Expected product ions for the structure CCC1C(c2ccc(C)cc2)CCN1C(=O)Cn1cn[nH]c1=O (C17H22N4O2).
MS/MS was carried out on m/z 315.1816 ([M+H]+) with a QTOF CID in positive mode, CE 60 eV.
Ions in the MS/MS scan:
High (>30%)	91.055,98.035,105.070,115.055,116.062,131.086
Mid (5-30%)	70.041,77.039,79.055,103.055,126.030,129.070
